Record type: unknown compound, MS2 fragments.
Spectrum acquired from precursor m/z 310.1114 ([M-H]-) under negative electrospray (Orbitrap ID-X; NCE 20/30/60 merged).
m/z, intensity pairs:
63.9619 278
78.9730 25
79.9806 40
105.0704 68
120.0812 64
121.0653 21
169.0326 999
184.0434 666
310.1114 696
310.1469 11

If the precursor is [M-H]-, then M = 310.1114 + 1.0073 = 311.1187 Da.
Formula: C15H21NO4S, -1.5 ppm, RDBE 6 (one of 15 candidates at 5 ppm).
Major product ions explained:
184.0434 C8H10NO2S-, loss of C7H10O2
169.0326 C8H9O2S-, loss of C7H11NO2
105.0704 C8H9-, loss of C7H11NO4S
79.9806 H2NO2S-, loss of C15H18O2
63.9619 O2S-, loss of C15H20NO2
Cleavage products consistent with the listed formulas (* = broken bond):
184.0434 *NS(=O)(=O)c1cc(C)ccc1C
169.0326 *S(=O)(=O)c1cc(C)ccc1C
105.0704 *c1cc(C)ccc1C
79.9806 *NS(*)(=O)=O
The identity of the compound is Cc1ccc(C)c(S(=O)(=O)NC2(C(=O)O)CCCCC2)c1, formula C15H21NO4S.
